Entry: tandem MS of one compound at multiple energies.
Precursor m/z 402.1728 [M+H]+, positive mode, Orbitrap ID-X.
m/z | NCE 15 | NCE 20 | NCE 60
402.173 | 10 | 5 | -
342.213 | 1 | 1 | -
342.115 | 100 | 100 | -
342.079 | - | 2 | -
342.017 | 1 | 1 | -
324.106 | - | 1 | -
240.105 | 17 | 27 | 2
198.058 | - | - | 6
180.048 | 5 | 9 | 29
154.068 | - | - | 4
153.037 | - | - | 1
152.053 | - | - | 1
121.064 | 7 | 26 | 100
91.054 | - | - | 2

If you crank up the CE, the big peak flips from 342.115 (C19H20NO3S+) to 121.064 (C8H9O+).
{"fragments": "342.115 C19H20NO3S+, 240.105 C12H18NO2S+, 180.048 C9H10NOS+, 121.064 C8H9O+", "formula": "C22H27NO4S", "smiles": "CCCOC(=O)c1c(NC(=O)CCc2ccc(OC)cc2)sc2c1CCCC2"}
